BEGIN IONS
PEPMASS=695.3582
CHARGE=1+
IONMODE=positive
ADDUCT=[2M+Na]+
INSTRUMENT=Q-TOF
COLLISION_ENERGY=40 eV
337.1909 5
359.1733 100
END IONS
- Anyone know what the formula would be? C21H24N2O2
- Assign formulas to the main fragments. 359.1733 C21H24N2NaO2+
